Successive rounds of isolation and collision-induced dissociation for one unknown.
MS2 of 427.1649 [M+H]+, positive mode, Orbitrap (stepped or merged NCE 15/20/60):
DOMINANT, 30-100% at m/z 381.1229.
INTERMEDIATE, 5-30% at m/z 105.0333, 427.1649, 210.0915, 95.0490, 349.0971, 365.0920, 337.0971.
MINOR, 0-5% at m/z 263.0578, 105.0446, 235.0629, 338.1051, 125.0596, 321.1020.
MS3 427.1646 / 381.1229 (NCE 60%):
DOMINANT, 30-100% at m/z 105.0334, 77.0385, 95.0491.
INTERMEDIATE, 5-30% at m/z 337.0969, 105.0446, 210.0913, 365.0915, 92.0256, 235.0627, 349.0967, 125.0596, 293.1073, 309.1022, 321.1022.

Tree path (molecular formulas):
C26H23N2O4+, minus C2H6O gives C24H17N2O3+
Formula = C26H22N2O4
Smiles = CCOC(=O)c1nn(-c2cccc(OC)c2)c(-c2ccccc2)c1C(=O)c1ccccc1
